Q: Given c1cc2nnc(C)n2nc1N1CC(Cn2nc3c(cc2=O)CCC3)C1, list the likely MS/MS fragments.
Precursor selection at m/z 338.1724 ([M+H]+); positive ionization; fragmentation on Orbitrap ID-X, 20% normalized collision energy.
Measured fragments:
* (162.077,18)
* (177.102,2)
* (202.109,3)
* (338.172,100)
